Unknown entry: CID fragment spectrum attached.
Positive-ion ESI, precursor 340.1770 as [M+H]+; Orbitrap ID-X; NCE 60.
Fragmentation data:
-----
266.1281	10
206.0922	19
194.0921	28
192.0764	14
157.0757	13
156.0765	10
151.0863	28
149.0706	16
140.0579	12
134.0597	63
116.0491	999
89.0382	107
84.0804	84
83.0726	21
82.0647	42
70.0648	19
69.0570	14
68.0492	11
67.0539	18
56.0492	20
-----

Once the [M+H]+ adduct is accounted for, M = 340.1770 - 1.0073 = 339.1697 Da.
5 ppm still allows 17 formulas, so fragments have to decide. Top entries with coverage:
C18H21N5O2 +0.6 ppm, 100%
C15H22FN5O3 -2.8 ppm, 99%
C13H22ClN9 +3.1 ppm, 93%
C16H26N3O3P -4.3 ppm, 99%
C17H26ClN3O2 -4.8 ppm, 99%
m/z 266.1281 cannot arise from C15H22FN5O3, but from C18H21N5O2 it is readily C16H16N3O+.
Fragments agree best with C18H21N5O2, which has 11 rings plus double bonds and a +0.6 ppm error.
Working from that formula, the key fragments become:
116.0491 C8H6N+, loss of C10H16N4O2
89.0382 C7H5+, loss of C11H17N5O2
84.0804 C5H10N+, loss of C13H12N4O2; tetrahydropyridinium (piperidine type)
82.0647 C5H8N+, loss of C13H14N4O2
Identified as Alogliptin (C18H21N5O2); SMILES: Cn1c(=O)cc(N2CCCC(N)C2)n(Cc2ccccc2C#N)c1=O
